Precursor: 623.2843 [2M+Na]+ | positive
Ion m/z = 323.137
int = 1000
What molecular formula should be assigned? C17H20N2O3
Instrument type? Bruker timsTOF Pro 2
Energy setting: 60 eV
CCS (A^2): 251.6
